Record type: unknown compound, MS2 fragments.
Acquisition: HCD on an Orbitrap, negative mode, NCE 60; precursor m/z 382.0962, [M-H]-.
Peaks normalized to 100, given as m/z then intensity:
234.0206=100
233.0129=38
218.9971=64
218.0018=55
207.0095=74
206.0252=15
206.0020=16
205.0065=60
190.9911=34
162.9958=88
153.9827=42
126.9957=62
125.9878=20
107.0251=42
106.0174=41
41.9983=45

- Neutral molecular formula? C20H18ClN3O3
- Proposed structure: COc1ccc(-c2ccc(C=NNC(=O)CNc3ccccc3)o2)cc1Cl
